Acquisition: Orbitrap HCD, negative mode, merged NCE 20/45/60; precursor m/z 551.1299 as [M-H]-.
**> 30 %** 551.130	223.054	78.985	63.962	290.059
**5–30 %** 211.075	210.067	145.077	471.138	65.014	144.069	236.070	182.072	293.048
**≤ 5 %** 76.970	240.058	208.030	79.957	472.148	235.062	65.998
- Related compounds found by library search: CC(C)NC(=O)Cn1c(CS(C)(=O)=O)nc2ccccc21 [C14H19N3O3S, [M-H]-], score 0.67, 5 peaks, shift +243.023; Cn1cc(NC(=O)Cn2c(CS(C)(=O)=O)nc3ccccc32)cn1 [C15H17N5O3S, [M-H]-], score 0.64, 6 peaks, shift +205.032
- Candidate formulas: C28H25FN2O7S (+1.0 ppm), C27H24N2O11 (-1.5 ppm), C20H30ClN4O10P (-3.0 ppm), C26H22F2N6O4S (-3.5 ppm), C18H32Cl2F6N4S2 (+4.0 ppm); 368 CHNOPSFCl formulas within 5 ppm
- What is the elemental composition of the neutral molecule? C26H22F2N6O4S
- MS2 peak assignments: 471.138 C25H17F2N6O2-; 145.077 C9H9N2-; 78.985 CH3O2S-; 65.014 C3HN2-; 63.962 O2S-
- Resolved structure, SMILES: Cc1cc2cc(C(=O)c3cnn(-c4cnc(Oc5c(F)cccc5F)cc4C)c3N)[nH]c2cc1NS(C)(=O)=O
